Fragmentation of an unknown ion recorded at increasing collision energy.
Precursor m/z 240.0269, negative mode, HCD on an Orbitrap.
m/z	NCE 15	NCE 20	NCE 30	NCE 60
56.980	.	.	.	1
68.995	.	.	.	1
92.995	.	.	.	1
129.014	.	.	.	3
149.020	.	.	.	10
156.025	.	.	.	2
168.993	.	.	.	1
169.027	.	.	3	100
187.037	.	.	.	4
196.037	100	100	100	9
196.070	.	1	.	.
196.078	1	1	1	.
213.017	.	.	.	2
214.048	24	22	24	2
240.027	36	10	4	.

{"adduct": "[M-H]-", "fragments": "196.037 C10H5F3N-", "formula": "C11H6F3NO2", "smiles": "O=C(O)c1cncc2c(C(F)(F)F)cccc12", "name": "8-(Trifluoromethyl)isoquinoline-4-carboxylic acid"}
